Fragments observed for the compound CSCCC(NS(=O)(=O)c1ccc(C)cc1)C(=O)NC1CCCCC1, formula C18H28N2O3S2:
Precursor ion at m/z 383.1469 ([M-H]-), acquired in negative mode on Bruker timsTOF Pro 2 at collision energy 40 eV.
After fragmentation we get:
high (>30%): 155.0171 [C7H7O2S-]	170.0279 [C7H8NO2S-]
mid (5-30%): 152.1077 [C9H14NO-]	335.1433 [C17H23N2O3S-]	383.1473 [C18H27N2O3S2-]
low (<5%): 91.0555 [C7H7-]	106.0658 [C7H8N-]	179.1174 [C10H15N2O-]
